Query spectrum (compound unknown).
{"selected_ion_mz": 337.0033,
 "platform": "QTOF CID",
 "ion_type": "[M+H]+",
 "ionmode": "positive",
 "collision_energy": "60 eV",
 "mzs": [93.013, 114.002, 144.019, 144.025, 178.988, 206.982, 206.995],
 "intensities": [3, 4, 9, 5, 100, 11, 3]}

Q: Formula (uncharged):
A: C12H8ClF3N2O2S
Q: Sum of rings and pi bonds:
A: 8
Q: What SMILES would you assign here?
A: O=C(NCc1csc(=O)[nH]1)c1ccc(Cl)c(C(F)(F)F)c1
